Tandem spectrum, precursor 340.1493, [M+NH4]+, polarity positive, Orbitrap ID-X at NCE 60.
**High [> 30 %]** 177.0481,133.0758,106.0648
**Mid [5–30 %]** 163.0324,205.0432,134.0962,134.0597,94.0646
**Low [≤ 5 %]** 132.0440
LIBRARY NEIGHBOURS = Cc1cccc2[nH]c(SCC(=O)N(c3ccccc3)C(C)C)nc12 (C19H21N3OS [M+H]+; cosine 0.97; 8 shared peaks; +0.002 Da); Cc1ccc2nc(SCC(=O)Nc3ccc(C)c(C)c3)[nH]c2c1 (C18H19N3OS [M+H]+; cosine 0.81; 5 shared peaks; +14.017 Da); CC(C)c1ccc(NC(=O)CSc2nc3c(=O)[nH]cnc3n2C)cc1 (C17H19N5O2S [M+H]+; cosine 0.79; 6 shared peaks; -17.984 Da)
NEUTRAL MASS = 322.1154
FORMULA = C14H13F3N6
GROUPS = pyridine, trifluoromethyl
SMILES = CN(CCc1ccncc1)c1ccc2nnc(C(F)(F)F)n2n1
